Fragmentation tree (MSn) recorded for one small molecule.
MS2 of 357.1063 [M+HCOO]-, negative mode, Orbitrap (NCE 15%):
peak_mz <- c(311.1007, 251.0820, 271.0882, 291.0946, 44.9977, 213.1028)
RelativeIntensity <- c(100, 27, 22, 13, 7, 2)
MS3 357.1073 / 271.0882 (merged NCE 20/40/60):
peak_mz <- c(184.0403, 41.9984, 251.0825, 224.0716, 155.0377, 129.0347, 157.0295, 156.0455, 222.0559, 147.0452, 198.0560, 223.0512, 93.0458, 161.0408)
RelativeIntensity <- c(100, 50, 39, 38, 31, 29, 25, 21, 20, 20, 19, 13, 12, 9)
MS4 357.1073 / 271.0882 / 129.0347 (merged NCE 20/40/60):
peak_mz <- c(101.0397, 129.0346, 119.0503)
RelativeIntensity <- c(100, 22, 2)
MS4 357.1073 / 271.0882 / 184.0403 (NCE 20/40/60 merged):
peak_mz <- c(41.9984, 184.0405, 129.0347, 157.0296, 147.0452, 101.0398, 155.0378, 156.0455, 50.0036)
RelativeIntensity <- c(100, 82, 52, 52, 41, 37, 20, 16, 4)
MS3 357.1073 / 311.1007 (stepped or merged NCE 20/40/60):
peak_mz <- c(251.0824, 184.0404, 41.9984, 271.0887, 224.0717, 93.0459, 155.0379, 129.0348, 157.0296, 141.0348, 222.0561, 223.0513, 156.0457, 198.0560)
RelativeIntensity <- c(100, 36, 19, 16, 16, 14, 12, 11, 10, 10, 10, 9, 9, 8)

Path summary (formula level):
C16H16F3N2O4-, minus CH4F2O2 gives C15H12FN2O2-, minus C6H7FN2O gives C9H5O-
C16H16F3N2O4-, minus CH2O2 gives C15H14F3N2O2-
What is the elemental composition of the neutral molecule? C15H15F3N2O2
In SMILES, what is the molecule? N#CCCCNC(=O)C1Cc2ccccc2OC1C(F)(F)F
